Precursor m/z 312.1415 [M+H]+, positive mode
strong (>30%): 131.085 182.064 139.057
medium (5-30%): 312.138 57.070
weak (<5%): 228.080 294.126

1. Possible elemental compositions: C19H21NOS (-0.5 ppm), C16H19F2NO3 (+3.0 ppm), C14H21F4NS (+3.7 ppm), C16H22FNO2S (-4.2 ppm), C10H21N3O8 (+4.4 ppm); 12 CHNOPSFCl formulas within 5 ppm
2. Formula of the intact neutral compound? C19H21NOS
3. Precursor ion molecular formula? C19H22NOS+
4. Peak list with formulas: 182.064 C9H12NOS+; 139.057 C8H11S+; 131.085 C10H11+; 57.070 C4H9+
5. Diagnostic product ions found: 57.070 = butyl cation
6. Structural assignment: O=C(NC1CCCc2ccccc21)c1csc2c1CCCC2
7. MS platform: Orbitrap ID-X
8. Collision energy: NCE 30%
